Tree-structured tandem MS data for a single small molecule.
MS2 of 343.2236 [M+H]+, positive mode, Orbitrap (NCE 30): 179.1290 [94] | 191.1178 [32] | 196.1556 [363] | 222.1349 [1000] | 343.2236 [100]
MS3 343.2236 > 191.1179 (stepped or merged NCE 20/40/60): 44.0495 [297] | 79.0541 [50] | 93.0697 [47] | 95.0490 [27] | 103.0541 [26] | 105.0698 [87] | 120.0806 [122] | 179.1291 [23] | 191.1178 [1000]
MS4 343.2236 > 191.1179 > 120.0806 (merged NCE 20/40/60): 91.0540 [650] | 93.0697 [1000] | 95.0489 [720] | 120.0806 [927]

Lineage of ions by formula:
C18H27N6O+ -(C7H12N4)-> C11H15N2O+ -(C3H5NO)-> C8H10N+
Formula	C18H26N6O
Smiles	Cc1cc(N(C)C)nc(NCCNC(=O)Nc2ccc(C)c(C)c2)n1
